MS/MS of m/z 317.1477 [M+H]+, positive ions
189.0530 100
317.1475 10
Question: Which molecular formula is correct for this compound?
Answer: C15H19F3N2O2
Question: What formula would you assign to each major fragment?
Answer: 189.0530 C9H8F3O+
Question: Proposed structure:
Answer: O=C1NCCCCC1NCc1ccc(OCC(F)(F)F)cc1
Question: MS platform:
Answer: Bruker timsTOF Pro 2
Question: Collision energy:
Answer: 20 eV
Question: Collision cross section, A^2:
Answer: 174.9
